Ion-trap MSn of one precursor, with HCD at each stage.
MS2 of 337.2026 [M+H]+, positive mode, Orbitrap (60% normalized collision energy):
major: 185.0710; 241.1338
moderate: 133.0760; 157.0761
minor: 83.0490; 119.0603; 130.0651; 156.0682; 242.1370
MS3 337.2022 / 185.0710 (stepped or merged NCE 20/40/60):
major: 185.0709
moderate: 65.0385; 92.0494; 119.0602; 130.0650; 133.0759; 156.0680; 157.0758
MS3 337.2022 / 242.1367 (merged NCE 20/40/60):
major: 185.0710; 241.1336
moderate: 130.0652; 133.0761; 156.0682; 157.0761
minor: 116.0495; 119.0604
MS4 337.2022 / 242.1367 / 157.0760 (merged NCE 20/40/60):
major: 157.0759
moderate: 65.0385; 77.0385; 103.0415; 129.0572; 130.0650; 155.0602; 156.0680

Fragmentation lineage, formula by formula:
C20H25N4O+, minus C9H16N2 gives C11H9N2O+
1. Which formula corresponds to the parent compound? C20H24N4O
2. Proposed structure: Cc1c(C2Nc3ccccc3NC3=C2C(=O)CC(C)(C)C3)cnn1C
